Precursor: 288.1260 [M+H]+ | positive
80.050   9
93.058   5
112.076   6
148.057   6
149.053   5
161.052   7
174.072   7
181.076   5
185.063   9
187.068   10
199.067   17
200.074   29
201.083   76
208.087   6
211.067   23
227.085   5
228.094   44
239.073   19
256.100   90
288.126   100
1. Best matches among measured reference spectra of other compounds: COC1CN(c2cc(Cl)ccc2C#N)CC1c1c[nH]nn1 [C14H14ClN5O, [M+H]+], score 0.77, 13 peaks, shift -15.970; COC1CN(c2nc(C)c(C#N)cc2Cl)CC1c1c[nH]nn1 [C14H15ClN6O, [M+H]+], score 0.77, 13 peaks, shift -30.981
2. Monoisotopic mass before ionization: 287.1182
3. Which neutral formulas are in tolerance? C13H21NO4S (-1.4 ppm), C14H14FN5O (+1.7 ppm), C11H15F2N5O2 (-2.3 ppm); 27 CHNOPSFCl formulas within 10 ppm
4. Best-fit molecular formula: C14H14FN5O
5. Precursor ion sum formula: C14H15FN5O+
6. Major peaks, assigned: 256.100 C13H11FN5+, 239.073 C13H8FN4+, 201.083 C12H10FN2+, 200.074 C12H9FN2+, 199.067 C12H8FN2+
7. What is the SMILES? COC1CN(c2cccc(F)c2C#N)CC1c1c[nH]nn1
8. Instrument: Bruker timsTOF Pro 2
9. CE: 20 eV
10. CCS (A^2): 161.1
